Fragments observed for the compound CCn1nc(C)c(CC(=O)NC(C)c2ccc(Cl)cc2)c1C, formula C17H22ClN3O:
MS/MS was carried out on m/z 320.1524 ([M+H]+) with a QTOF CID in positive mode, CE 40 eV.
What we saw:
77.039 31 C6H5+
103.055 409 C8H7+
109.077 174 C6H9N2+
123.092 27 C7H11N2+
137.108 397 C8H13N2+
139.032 999 C8H8Cl+
182.130 66 C9H16N3O+
320.152 50 C17H23ClN3O+
Ion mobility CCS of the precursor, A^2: 182.6
